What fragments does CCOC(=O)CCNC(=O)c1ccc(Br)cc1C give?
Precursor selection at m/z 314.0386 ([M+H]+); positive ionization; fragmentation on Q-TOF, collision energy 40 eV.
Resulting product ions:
MID [5-30%] at m/z 90.046 [C7H6+].
HIGH [above 30% of base peak] at m/z 196.960 [C8H6BrO+], 168.965 [C7H6Br+].
CCS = 164.8
